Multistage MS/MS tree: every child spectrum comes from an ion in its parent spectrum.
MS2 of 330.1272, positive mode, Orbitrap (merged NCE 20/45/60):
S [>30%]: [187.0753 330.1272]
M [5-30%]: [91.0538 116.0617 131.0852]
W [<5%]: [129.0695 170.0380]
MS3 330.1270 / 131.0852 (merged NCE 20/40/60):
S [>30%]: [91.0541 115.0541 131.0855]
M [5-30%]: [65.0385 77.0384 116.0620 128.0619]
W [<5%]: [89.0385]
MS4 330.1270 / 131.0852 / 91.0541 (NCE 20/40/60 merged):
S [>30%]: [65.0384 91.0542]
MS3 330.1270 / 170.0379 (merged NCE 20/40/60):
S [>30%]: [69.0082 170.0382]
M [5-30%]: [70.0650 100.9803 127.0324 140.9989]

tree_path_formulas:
C17H20N3O2S+, minus C7H9N3O2S gives C10H11+, minus C3H4 gives C7H7+
C17H20N3O2S+, minus C11H12O gives C6H8N3OS+
Adduct: [M+H]+
Formula: C17H19N3O2S
Smiles: Cc1cc2oc(C(=O)Nc3nnc(CCC)s3)c(C)c2cc1C
